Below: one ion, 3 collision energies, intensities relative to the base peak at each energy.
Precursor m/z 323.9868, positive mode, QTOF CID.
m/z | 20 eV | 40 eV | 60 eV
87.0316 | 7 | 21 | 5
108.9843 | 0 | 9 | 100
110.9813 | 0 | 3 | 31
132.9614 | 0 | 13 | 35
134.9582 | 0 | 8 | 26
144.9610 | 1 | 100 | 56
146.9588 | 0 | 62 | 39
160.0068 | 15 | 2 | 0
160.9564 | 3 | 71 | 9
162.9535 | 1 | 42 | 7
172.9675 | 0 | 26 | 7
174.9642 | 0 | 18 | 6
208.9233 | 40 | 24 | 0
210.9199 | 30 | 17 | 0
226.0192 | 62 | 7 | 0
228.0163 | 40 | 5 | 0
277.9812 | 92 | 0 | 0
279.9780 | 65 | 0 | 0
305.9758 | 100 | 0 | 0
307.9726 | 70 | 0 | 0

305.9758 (C11H10Cl2NO3S+) is most intense at low collision energy but is overtaken by 108.9843 (C6H2Cl+) at high collision energy.
Ion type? [M+H]+
Formula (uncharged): C11H11Cl2NO4S
Structure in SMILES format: O=C(O)C1CCN(S(=O)(=O)c2c(Cl)cccc2Cl)C1
